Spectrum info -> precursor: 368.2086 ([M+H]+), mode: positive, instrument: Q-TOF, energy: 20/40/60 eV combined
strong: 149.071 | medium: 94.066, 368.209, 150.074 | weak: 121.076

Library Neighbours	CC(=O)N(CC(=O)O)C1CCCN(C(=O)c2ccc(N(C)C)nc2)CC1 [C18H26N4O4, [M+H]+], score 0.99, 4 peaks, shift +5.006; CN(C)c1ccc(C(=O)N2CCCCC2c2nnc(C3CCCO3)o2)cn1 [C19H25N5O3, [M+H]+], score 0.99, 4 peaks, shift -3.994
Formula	C20H25N5O2
Fragments	149.071 C8H9N2O+, 94.066 C6H8N+
Smiles	Cc1ccnc(NC(=O)C2CCN(C(=O)c3ccc(N(C)C)nc3)CC2)c1
